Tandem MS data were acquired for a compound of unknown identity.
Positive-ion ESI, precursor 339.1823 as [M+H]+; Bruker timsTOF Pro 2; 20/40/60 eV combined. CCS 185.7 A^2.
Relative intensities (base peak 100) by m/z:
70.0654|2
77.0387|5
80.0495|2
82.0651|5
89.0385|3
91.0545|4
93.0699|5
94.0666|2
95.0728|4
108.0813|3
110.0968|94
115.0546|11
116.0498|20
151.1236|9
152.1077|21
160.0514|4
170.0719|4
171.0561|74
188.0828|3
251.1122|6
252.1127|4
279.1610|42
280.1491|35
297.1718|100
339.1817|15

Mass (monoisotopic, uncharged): 338.1743
What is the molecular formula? C19H22N4O2
Structural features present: amide, benzene ring, pyrrolidine, pyrazole
2D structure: CC(=O)N1CCCC1C1(NC(=O)c2cc(-c3ccccc3)[nH]n2)CC1
